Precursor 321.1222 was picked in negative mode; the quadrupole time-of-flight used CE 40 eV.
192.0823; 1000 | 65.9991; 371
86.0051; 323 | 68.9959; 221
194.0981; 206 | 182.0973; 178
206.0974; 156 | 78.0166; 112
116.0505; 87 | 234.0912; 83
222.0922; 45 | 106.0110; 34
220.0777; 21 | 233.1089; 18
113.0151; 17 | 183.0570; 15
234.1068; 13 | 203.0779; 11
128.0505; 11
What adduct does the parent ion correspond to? [M-H]-. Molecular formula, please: C17H17F3N2O. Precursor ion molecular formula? C17H16F3N2O-. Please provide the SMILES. c1cccc(Cc2ccccc2NCC(=O)NCC(F)(F)F)c1.
